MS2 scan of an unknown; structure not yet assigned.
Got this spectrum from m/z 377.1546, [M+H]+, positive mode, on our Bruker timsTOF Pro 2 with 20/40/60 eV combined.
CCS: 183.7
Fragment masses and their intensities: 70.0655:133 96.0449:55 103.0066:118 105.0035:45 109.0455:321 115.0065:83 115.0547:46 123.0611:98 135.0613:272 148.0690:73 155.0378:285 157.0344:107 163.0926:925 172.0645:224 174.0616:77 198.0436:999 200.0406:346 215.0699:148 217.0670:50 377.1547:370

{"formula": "C19H22ClFN4O", "name": "3-(4-chloro-1H-pyrazol-1-yl)-N-({1-[(4-fluorophenyl)methyl]cyclopropyl}methyl)pyrrolidine-1-carboxamide", "smiles": "Fc1ccc(CC2(CNC(=O)N3CCC(n4cc(Cl)cn4)C3)CC2)cc1"}
